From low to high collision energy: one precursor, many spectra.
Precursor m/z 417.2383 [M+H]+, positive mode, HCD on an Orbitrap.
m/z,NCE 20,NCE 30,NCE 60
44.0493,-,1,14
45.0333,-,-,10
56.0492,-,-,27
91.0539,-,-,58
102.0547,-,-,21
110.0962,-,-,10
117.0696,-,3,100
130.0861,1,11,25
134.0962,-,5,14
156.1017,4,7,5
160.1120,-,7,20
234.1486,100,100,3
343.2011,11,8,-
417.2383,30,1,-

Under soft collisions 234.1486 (C14H20NO2+) leads; under hard collisions 117.0696 (C9H9+) leads.
Major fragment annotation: 343.2011 C20H27N2O3+; 234.1486 C14H20NO2+; 160.1120 C11H14N+; 134.0962 C9H12N+; 130.0861 C6H12NO2+; 117.0696 C9H9+; 110.0962 C7H12N+; 102.0547 C4H8NO2+. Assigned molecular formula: C23H32N2O5. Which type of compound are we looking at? Organic acids and derivatives > Carboxylic acids and derivatives > Amino acids, peptides, and analogues. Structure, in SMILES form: CCOC(=O)C(CCc1ccccc1)NC(C)C(=O)N1C(C(=O)O)CC2CCCC21. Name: Ramipril (Altace).
